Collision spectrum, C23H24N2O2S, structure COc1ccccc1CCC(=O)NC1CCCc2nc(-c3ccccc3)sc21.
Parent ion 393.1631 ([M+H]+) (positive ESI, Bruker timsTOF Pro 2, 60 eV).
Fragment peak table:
+++ (over 30%): m/z 111.027, 214.069, 229.080
++ (5 to 30%): m/z 91.055, 104.050, 121.011, 121.065, 257.075
CCS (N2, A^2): 189.4
